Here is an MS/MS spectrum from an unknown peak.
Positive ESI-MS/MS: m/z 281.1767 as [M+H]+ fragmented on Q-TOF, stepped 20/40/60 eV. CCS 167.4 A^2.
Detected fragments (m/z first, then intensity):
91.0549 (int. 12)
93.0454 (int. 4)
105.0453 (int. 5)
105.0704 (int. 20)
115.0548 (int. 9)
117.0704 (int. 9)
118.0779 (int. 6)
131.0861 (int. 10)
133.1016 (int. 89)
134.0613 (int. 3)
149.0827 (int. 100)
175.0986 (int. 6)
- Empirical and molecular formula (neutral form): C17H20N4
- Title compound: 2-{[1-(2,4-dimethylphenyl)ethyl](methyl)amino}-6-methylpyrimidine-4-carbonitrile
- Any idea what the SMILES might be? c1cc(C(C)N(C)c2nc(C)cc(C#N)n2)c(C)cc1C
